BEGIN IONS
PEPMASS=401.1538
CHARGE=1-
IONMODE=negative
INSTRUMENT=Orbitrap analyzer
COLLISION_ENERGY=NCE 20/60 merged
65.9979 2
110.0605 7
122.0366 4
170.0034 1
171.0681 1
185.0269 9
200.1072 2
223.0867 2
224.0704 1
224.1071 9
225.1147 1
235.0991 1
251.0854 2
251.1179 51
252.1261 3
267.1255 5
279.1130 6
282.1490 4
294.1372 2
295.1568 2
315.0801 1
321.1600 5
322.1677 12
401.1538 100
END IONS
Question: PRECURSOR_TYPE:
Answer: [M-H]-
Question: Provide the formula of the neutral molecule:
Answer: C21H26N2O4S
Question: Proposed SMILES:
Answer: COc1ccc(S(=O)(=O)Nc2ccc3c(c2)CCCN3C(=O)C(C)C)cc1C
